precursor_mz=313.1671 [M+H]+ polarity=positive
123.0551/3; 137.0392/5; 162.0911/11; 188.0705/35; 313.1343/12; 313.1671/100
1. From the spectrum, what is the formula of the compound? C17H20N4O2
2. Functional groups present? amide; benzene ring; pyrazole
3. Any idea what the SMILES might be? c1c(C(=O)Nc2cn(C)nc2CC)ccc2c1CCN2C(C)=O
4. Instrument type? Orbitrap ID-X
5. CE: NCE 20%
